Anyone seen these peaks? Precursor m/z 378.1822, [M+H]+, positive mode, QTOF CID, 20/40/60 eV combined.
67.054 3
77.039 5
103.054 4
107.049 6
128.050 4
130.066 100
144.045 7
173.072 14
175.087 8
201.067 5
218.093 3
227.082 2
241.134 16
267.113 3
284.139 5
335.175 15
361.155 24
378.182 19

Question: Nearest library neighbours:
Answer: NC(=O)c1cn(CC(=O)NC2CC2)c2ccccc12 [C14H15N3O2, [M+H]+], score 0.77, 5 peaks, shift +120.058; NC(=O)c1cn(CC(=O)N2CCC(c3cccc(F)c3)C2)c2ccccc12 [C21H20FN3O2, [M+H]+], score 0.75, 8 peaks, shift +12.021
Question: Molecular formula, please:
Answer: C22H23N3O3
Question: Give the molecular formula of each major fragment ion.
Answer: 361.155 C22H21N2O3+, 335.175 C21H23N2O2+, 241.134 C15H17N2O+, 173.072 C10H9N2O+, 130.066 C9H8N+
Question: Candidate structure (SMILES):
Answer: NC(=O)c1cn(CC(=O)NC2CC(COc3ccccc3)C2)c2ccccc12
